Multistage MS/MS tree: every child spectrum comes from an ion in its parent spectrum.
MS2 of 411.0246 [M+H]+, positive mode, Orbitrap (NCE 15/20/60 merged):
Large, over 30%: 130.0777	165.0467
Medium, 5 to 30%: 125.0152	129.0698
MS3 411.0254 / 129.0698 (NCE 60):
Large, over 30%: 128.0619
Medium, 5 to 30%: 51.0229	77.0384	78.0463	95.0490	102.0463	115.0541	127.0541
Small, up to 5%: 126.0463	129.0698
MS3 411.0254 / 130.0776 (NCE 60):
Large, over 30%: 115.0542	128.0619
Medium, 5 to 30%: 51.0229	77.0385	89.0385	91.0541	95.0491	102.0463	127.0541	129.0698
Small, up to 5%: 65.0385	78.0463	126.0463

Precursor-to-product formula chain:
C19H18Cl3N2S+, minus C9H9Cl3N2S gives C10H9+
C19H18Cl3N2S+, minus C9H8Cl3N2S gives C10H10+
1. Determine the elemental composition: C19H17Cl3N2S
2. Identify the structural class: Phenylbutylamines
3. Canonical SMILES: Clc1ccc(CCC(Cn2ccnc2)Sc2c(Cl)cccc2Cl)cc1
4. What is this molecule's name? Butoconazole
